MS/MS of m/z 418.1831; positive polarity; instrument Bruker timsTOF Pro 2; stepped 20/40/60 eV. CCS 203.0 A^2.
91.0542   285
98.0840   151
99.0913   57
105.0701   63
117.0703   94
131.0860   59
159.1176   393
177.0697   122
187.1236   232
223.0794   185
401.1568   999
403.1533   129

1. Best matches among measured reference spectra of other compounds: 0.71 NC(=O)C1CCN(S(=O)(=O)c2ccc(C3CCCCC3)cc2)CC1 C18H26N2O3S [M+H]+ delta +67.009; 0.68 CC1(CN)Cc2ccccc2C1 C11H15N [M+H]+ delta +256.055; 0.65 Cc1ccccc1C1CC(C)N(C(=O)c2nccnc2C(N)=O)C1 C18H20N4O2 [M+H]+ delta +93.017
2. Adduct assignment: [M+NH4]+
3. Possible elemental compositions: C18H28N2O4S2 (+0.6 ppm), C16H27F2O7P (+7.6 ppm), C21H30ClFS2 (+7.8 ppm), C19H26F2N2OS2 (+9.5 ppm), C13H18F2N10O3 (-9.7 ppm); 144 CHNOPSFCl formulas within 10 ppm
4. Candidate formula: C18H28N2O4S2
5. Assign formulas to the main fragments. 401.1568 C18H29N2O4S2+, 223.0794 C12H15O2S+, 159.1176 C12H15+, 131.0860 C10H11+, 117.0703 C9H9+, 105.0701 C8H9+, 98.0840 C5H10N2+, 91.0542 C7H7+
6. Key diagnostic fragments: 91.0542 = benzyl/tropylium
7. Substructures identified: sulfonamide, benzene ring
8. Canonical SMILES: CS(=O)(=O)N1CCCN(S(=O)(=O)c2ccc(C3CCCCC3)cc2)CC1
